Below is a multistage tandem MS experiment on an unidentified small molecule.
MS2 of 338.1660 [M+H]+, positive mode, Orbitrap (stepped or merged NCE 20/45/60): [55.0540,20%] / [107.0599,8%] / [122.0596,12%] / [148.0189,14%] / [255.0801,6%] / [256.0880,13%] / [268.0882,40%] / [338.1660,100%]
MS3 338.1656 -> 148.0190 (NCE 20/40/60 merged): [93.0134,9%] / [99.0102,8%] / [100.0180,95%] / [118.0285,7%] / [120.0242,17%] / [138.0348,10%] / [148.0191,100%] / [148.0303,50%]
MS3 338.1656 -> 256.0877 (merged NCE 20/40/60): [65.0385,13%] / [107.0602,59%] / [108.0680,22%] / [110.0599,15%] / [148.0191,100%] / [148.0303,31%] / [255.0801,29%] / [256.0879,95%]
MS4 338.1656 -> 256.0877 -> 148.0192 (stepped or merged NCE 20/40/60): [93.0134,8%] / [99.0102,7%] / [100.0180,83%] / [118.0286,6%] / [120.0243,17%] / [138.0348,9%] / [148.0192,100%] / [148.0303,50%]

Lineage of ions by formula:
C20H21FN3O+ -(C12H18N2)-> C8H3FNO+
C20H21FN3O+ -(C6H10)-> C14H11FN3O+ -(C6H8N2)-> C8H3FNO+
So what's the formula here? C20H20FN3O
What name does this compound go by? 4-cyano-2-fluoro-N-[4-(2-methylpiperidin-1-yl)phenyl]benzamide
Identify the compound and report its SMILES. CC1CCCCN1c1ccc(NC(=O)c2ccc(C#N)cc2F)cc1
